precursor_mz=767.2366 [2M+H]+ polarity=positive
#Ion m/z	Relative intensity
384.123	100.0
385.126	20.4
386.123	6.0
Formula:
C19H18ClN5O2
MS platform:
Bruker timsTOF Pro 2
Which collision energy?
20 eV
CCS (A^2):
267.9
